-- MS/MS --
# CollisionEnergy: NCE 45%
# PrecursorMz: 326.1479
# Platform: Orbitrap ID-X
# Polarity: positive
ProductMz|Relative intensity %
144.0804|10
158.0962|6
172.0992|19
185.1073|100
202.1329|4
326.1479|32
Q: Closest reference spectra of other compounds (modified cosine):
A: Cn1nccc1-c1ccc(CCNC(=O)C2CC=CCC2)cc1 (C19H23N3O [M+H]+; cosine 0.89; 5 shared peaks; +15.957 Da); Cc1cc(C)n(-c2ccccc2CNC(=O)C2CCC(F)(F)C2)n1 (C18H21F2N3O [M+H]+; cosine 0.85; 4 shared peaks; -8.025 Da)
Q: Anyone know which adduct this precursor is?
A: [M+H]+
Q: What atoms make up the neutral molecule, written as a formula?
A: C16H18F3N3O
Q: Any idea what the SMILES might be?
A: Cn1nccc1-c1ccc(CCNC(=O)CCC(F)(F)F)cc1
